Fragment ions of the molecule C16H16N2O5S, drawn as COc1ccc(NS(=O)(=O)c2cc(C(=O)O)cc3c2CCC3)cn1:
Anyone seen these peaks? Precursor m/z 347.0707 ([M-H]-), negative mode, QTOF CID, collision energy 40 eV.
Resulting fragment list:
x = { 63.9627, 108.0331, 116.0631, 123.0566, 132.0576, 160.0530, 161.0612, 180.0250, 187.0183, 225.0230, 288.0576 };
y = { 5, 92, 2, 100, 2, 4, 7, 19, 6, 9, 8 };
ion = ["O2S-", "C5H4N2O-", "C9H8-", "C6H7N2O-", "C9H8O-", "C10H8O2-", "C10H9O2-", "C9H8O2S-", "C6H7N2O3S-", "C10H9O4S-", "C14H12N2O3S-"]
Ion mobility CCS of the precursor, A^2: 179.2
